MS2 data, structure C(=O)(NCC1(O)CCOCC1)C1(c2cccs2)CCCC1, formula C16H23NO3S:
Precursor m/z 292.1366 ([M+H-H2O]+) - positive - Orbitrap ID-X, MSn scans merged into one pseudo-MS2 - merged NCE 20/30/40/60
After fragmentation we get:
peak_list = [(292.1369,56,"C16H22NO2S+"),(262.1264,9,"C15H20NOS+"),(196.0793,5,"C10H14NOS+"),(152.9891,4),(151.0575,83,"C9H11S+"),(97.0646,32,"C6H9O+"),(97.0105,100,"C5H5S+"),(67.0540,26,"C5H7+"),(53.0386,14,"C4H5+"),(44.9794,8),(43.0179,5,"C2H3O+")]
